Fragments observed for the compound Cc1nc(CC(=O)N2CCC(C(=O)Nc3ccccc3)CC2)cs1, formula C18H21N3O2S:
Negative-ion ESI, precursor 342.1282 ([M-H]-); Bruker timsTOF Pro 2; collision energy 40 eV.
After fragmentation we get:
(203.119 100.0) (C12H15N2O-)|(92.051 38.8) (C6H6N-)|(70.996 6.0)|(112.024 2.2) (C5H6NS-)
